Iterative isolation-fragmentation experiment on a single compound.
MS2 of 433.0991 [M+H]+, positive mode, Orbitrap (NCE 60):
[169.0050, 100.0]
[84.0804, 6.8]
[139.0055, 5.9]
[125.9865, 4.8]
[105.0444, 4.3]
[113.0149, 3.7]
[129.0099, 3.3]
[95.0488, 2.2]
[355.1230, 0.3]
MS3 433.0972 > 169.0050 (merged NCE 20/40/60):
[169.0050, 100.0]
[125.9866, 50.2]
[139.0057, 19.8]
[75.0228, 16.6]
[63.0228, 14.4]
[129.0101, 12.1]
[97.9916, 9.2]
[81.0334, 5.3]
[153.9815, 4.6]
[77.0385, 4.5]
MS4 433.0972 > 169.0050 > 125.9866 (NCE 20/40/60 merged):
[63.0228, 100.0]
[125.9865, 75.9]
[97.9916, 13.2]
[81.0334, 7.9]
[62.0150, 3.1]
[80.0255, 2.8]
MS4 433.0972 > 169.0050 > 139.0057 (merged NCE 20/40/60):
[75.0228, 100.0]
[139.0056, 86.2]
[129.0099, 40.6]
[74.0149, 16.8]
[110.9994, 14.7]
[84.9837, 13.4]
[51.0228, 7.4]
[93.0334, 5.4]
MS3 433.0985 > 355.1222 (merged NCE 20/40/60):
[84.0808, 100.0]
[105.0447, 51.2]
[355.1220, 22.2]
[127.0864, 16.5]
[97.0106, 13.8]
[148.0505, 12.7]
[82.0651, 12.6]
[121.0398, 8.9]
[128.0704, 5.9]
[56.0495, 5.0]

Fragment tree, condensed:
C21H22ClN2O4S+ -(C13H16N2O2S)-> C8H6ClO2+ -(C2H3O)-> C6H3ClO+
Question: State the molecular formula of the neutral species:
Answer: C21H21ClN2O4S
Question: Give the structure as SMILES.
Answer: COc1ccc(Cl)cc1C(=O)N(CC1CCCO1)c1nc2c(OC)cccc2s1
